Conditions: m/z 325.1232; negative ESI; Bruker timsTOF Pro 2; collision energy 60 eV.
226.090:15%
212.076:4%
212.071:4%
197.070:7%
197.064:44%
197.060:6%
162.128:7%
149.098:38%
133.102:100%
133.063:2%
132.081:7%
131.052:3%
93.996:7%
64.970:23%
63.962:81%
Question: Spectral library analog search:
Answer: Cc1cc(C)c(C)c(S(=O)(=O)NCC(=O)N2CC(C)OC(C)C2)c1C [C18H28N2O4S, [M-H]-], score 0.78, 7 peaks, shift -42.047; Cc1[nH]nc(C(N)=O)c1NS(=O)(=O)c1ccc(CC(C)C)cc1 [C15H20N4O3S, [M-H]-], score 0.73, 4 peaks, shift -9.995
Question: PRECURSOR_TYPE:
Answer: [M-H]-
Question: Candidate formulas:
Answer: C15H22N2O4S (+1.4 ppm), C18H19ClN4 (+2.0 ppm), C11H21F2N4O3P (-4.5 ppm), C16H23O5P (+6.6 ppm); 53 CHNOPSFCl formulas within 10 ppm
Question: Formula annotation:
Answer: C15H22N2O4S
Question: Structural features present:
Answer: amide, alcohol, sulfonamide, benzene ring, pyrrolidine
Question: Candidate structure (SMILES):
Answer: CCC(C)c1ccc(S(=O)(=O)N2CCC(O)(C(N)=O)C2)cc1
